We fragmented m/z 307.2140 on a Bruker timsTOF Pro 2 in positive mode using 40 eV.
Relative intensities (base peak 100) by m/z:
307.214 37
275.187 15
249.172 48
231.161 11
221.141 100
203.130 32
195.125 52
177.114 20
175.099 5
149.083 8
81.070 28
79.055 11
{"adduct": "[M+H]+", "formula": "C16H26N4O2", "smiles": "COC1CC(Nc2cc(N3CCCC3CO)ncn2)C1(C)C"}
